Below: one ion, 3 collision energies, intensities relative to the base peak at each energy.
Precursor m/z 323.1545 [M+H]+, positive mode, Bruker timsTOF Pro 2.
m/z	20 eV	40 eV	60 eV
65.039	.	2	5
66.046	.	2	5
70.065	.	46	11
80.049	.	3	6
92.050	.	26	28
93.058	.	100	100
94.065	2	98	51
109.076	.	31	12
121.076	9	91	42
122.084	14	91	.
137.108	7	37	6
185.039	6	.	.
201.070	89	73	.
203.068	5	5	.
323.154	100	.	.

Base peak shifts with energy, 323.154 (C15H23N4O2S+) first, then 93.058 (C6H7N+) at the top of the ramp.
Fragments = 201.070 C8H13N2O2S+; 137.108 C8H13N2+; 122.084 C7H10N2+; 121.076 C7H9N2+; 109.076 C6H9N2+; 94.065 C6H8N+; 93.058 C6H7N+; 92.050 C6H6N+
Formula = C15H22N4O2S
Smiles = CCc1nn(C)c(CC)c1S(=O)(=O)N(C)c1cccc(C)n1
